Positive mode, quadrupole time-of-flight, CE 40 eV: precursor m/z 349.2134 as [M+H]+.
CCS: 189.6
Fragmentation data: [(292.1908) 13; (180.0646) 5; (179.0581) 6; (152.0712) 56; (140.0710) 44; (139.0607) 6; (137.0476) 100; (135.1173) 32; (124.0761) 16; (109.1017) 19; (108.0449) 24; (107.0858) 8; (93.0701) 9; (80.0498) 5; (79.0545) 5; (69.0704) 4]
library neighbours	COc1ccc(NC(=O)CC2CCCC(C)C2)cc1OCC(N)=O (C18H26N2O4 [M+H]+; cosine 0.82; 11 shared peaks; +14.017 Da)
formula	C19H28N2O4
fragments	152.0712 C8H10NO2+; 140.0710 C7H10NO2+; 137.0476 C7H7NO2+
smiles	COc1ccc(NC(=O)CC(C)C2CCCCC2)cc1OCC(N)=O
